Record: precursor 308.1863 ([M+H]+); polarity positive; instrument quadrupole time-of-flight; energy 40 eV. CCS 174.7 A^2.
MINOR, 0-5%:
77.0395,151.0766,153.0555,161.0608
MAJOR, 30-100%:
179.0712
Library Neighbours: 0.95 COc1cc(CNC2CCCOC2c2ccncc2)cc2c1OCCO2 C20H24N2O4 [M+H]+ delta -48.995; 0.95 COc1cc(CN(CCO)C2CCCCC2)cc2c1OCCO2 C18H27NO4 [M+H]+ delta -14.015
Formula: C17H25NO4
Diagnostic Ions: 77.0395 = phenyl
Smiles: COc1cc(CN2CCCCC(CO)C2)cc2c1OCCO2
